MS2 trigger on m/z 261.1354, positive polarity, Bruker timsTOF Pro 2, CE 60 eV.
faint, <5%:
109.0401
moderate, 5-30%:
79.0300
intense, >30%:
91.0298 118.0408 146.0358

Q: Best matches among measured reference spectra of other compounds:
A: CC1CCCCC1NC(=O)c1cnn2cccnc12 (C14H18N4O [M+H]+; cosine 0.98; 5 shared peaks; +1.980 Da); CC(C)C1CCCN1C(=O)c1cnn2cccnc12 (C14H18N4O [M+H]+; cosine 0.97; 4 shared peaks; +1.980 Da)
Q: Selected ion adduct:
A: [M+H]+
Q: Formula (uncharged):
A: C13H16N4O2
Q: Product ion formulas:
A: 146.0358 C7H4N3O+, 118.0408 C6H4N3+
Q: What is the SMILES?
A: CC1CN(C(=O)c2cnn3cccnc23)CC(C)O1
